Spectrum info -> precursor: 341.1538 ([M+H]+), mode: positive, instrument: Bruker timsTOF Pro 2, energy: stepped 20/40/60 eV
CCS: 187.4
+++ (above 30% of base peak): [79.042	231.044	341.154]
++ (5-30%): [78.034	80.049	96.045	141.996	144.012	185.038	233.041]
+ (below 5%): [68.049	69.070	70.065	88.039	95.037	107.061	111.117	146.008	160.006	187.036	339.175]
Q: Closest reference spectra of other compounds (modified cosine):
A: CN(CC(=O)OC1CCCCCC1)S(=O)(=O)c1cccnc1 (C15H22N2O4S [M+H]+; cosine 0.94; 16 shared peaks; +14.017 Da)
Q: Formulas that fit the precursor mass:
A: C16H24N2O4S (+2.5 ppm), C19H20F4O (+4.4 ppm), C20H16N6 (+8.5 ppm), C14H23F3N2O2S (+9.7 ppm); 59 CHNOPSFCl formulas within 10 ppm
Q: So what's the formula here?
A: C16H24N2O4S
Q: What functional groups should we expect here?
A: ester, sulfonamide, pyridine, long alkyl chain
Q: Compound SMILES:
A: CN(CC(=O)OC1CCCCCCC1)S(=O)(=O)c1cccnc1
Q: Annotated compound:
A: cyclooctyl 2-(N-methylpyridine-3-sulfonamido)acetate
